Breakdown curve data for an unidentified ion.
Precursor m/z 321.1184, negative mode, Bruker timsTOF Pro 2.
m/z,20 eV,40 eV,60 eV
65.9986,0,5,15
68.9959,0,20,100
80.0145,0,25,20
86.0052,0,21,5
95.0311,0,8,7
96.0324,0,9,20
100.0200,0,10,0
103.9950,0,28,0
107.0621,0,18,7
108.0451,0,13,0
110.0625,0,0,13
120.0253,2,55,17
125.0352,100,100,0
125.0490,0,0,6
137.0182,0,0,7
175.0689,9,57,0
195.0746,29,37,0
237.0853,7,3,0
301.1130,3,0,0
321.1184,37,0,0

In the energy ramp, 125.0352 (C5H5N2O2-) starts as the base peak and 68.9959 (CF3-) ends as it.
Question: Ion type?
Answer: [M-H]-
Question: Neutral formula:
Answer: C12H17F3N4O3
Question: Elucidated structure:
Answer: Cc1noc(C2CN(CC(=O)NCC(F)(F)F)CC(C)O2)n1
